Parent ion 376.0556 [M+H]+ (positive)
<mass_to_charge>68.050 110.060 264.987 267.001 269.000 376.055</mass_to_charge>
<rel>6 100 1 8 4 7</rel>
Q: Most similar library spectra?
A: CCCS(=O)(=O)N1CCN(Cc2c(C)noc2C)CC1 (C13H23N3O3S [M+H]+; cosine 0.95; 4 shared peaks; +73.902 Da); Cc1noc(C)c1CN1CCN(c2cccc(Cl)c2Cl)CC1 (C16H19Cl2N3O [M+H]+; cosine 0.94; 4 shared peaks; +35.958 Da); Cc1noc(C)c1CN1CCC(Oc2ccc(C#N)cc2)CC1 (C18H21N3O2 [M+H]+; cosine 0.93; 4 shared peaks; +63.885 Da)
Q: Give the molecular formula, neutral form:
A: C14H18ClN3O3S2
Q: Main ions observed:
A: 267.001 C8H12ClN2O2S2+; 110.060 C6H8NO+; 68.050 C4H6N+
Q: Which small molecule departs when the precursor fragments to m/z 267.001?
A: C6H7NO
Q: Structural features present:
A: tertiary amine, sulfonamide, piperazine, thiophene, aryl chloride
Q: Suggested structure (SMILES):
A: Cc1noc(C)c1CN1CCN(S(=O)(=O)c2ccc(Cl)s2)CC1
Q: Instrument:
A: Bruker timsTOF Pro 2
Q: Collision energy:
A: 20 eV
Q: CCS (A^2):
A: 182.6
